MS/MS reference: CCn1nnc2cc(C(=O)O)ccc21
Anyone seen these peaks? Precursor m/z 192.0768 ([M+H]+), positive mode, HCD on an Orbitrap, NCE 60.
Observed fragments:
dominant (>30%): 53.0383, 65.0382, 80.0491, 108.0441, 164.0454
intermediate (5-30%): 63.0226, 90.0335, 118.0397
